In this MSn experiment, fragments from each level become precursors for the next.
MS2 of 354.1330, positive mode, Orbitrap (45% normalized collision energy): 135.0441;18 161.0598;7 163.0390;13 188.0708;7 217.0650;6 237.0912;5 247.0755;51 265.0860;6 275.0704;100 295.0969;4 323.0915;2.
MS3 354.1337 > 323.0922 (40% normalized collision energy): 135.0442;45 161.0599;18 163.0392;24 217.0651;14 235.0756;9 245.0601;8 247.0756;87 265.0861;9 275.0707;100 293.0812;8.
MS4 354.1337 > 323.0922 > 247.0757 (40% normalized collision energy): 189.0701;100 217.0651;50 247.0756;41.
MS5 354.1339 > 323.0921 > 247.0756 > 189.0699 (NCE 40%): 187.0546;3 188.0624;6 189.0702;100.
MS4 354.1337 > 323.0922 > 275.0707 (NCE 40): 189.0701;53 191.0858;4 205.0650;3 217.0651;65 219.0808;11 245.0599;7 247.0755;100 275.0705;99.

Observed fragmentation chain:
C20H20NO5+ -(CH5N)-> C19H15O5+ -(C2H4O3)-> C17H11O2+ -(C2H2O2)-> C15H9+
C20H20NO5+ -(CH5N)-> C19H15O5+ -(CH4O2)-> C18H11O3+
adduct	[M+H]+
formula	C20H19NO5
class	Alkaloids and derivatives > Benzophenanthridine alkaloids > Hexahydrobenzophenanthridine alkaloids
np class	Alkaloids / Tyrosine alkaloids / Isoquinoline alkaloids
name	Chelidonine
smiles	CN1Cc2c(ccc3c2OCO3)C2C(O)Cc3cc4c(cc3C21)OCO4
